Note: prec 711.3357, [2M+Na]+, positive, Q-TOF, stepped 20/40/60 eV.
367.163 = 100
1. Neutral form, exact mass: 344.1736
2. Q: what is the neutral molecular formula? C19H24N2O4
3. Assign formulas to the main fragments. 367.163 C19H24N2NaO4+
